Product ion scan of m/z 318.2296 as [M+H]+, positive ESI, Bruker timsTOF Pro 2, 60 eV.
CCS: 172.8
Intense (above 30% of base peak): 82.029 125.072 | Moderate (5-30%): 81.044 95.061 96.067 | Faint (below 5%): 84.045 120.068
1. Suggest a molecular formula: C17H27N5O
2. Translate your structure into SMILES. CCN1CCCC(CN(C)Cc2ccon2)C1c1cnn(C)c1
